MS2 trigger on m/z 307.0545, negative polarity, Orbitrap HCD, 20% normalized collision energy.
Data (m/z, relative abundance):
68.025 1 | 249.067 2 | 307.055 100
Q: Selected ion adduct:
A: [M-H]-
Q: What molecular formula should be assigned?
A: C17H12N2O2S
Q: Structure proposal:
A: O=C(Nc1nccs1)c1ccc(C(=O)c2ccccc2)cc1
